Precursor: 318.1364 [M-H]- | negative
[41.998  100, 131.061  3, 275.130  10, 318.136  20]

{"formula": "C18H17N5O", "fragments": "275.130 C17H15N4-, 131.061 C8H7N2-, 41.998 CNO-", "smiles": "Cc1nc2ccccc2n1Cc1nc2ccccc2n1CC(N)=O", "instrument": "Orbitrap ID-X", "collision_energy": "NCE 20"}
